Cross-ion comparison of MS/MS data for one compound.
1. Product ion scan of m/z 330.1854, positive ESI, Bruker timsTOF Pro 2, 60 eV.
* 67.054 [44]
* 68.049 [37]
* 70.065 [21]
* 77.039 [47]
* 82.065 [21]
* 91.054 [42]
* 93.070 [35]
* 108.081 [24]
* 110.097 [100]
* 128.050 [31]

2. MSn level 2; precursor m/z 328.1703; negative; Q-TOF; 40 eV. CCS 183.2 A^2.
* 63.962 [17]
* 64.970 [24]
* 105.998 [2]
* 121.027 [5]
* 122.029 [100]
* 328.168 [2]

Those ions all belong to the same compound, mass 329.1781 from 330.1854 as [M+H]+; 329.1776 from 328.1703 as [M-H]-.
Q: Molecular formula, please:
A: C15H27N3O3S
Q: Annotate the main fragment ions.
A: from the [M-H]- precursor, 122.029 C3H8NO2S-; 64.970 HO2S-; 63.962 O2S-
Q: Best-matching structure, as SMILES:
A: CC(C)NS(=O)(=O)C1CCN(C(=O)C2CCC(C3CC3)N2)C1
Q: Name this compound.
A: 1-(5-cyclopropylpyrrolidine-2-carbonyl)-N-(propan-2-yl)pyrrolidine-3-sulfonamide
